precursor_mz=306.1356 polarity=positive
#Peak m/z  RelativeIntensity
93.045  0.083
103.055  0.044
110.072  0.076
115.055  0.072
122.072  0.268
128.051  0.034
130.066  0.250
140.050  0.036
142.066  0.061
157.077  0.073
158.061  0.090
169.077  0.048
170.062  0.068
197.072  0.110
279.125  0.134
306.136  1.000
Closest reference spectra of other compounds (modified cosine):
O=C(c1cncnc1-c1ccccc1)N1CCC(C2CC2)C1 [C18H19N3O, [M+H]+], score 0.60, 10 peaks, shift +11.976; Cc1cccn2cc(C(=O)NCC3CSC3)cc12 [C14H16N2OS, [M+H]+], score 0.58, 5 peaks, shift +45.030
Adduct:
[M+H]+
Anyone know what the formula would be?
C17H15N5O
Equivalents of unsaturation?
13
Predicted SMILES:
Cc1ccnc(N2CC(C#N)C3(C2)C(=O)Nc2ccccc23)n1
Instrument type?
Bruker timsTOF Pro 2
Which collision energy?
20/40/60 eV combined
Collision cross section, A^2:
174.0
